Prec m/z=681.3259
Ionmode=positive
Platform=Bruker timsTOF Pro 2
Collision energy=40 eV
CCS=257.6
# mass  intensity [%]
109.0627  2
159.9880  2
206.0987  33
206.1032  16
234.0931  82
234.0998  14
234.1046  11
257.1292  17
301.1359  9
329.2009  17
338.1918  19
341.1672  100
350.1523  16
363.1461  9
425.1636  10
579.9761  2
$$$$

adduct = [2M+H]+
formula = C20H21FN2O2
smiles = Cc1cccc(NC(=O)C2CCN(C(=O)c3ccc(F)cc3)CC2)c1
